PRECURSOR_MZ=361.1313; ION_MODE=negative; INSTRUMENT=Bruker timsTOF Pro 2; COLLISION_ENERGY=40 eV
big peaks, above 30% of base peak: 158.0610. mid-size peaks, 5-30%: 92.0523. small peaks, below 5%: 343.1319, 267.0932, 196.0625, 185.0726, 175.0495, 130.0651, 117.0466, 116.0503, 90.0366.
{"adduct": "[M-H]-", "formula": "C20H18N4O3", "smiles": "n1c(C(=O)Nc2ccccc2C(=O)NC)c(=O)cc(C)n1-c1ccccc1"}
